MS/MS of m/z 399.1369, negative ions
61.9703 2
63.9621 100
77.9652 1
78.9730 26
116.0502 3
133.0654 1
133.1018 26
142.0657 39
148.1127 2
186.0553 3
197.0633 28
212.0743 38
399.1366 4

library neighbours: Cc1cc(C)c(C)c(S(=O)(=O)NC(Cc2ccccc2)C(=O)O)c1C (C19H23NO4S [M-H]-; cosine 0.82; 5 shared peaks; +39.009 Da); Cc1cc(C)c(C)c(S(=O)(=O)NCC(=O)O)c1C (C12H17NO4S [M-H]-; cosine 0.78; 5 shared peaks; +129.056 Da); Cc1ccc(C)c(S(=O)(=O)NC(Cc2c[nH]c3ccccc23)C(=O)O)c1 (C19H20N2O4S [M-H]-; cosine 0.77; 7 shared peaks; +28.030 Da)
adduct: [M-H]-
formula: C21H24N2O4S
precursor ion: C21H23N2O4S-
fragments: 212.0743 C10H14NO2S-; 142.0657 C10H8N-; 63.9621 O2S-
class: Benzenesulfonamides
smiles: Cc1cc(C)c(C)c(S(=O)(=O)NC(Cc2c[nH]c3ccccc23)C(=O)O)c1C
instrument: Orbitrap ID-X, MSn scans merged into one pseudo-MS2
collision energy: merged NCE 20/30/40/60
